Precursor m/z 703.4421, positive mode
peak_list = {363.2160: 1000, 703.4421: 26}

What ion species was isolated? [2M+Na]+. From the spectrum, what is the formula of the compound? C20H28N4O. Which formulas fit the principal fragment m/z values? 363.2160 C20H28N4NaO+. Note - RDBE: 9. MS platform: Bruker timsTOF Pro 2. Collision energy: 20 eV. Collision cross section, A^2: 272.1.
